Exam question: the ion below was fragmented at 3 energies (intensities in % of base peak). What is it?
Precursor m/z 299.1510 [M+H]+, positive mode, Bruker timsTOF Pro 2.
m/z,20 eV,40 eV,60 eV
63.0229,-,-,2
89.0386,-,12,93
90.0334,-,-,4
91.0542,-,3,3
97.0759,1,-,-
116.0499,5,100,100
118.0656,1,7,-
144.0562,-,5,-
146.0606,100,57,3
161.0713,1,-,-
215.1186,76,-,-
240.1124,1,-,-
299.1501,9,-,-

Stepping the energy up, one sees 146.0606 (C9H8NO+) lose its lead to 116.0499 (C8H6N+).
1. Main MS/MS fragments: 215.1186 C13H15N2O+, 146.0606 C9H8NO+, 116.0499 C8H6N+, 89.0386 C7H5+
2. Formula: C16H18N4O2
3. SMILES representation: COc1cc(C#N)ccc1CNC1(c2noc(C)n2)CCC1
4. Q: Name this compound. 3-methoxy-4-({[1-(5-methyl-1,2,4-oxadiazol-3-yl)cyclobutyl]amino}methyl)benzonitrile
